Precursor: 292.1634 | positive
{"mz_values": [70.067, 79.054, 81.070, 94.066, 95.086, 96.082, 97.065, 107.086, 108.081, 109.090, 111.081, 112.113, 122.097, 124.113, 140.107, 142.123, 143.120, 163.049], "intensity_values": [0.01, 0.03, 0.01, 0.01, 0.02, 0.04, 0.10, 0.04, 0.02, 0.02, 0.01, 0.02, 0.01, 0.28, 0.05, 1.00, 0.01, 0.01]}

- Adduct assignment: [M+H]+
- State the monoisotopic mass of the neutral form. 291.1558
- Neutral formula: C13H20F3N3O
- Fragmentation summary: 142.123 C8H16NO+, 140.107 C8H14NO+, 124.113 C8H14N+, 107.086 C8H11+, 97.065 C6H9O+, 96.082 C6H10N+
- Proposed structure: N1(Cc2nccn2CC(F)(F)F)CCC(C(C)O)CC1
- MS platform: Bruker timsTOF Pro 2
- Which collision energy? 40 eV
- CCS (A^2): 162.3
